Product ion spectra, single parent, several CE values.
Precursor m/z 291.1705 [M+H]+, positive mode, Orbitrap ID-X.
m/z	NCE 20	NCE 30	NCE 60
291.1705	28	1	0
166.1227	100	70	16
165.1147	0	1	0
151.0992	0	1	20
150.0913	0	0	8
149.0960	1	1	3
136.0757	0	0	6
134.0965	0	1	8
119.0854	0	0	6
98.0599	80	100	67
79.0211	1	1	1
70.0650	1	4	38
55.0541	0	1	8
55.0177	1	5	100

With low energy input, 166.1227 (C10H16NO+) is the prominent product ion; with high energy input, 55.0177 (C3H3O+) is.
Annotate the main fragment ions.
166.1227 C10H16NO+; 151.0992 C9H13NO+; 98.0599 C5H8NO+; 70.0650 C4H8N+; 55.0177 C3H3O+
Neutral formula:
C16H22N2O3
Molecular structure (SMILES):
COc1cc(C)c(NC(=O)C2CCCC(=O)N2)c(C)c1C
